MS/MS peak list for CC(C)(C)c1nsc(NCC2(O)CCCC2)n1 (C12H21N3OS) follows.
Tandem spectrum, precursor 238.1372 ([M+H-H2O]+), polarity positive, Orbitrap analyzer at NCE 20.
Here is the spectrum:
[81.070,10] <C6H9+>|[96.081,2] <C6H10N+>|[155.064,4] <C7H11N2S+>|[158.075,36] <C6H12N3S+>|[170.075,4] <C7H12N3S+>
[238.138,100] <C12H20N3S+>
